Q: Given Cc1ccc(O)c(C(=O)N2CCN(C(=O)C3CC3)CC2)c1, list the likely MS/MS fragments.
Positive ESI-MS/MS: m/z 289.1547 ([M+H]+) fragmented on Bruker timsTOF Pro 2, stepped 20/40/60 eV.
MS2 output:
- 135.045,100
- 155.119,51
- 87.092,26
- 77.039,16
- 107.050,16
- 79.055,6
- 69.034,5
- 221.130,4
- 289.155,4
- 203.071,2
CCS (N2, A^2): 171.9
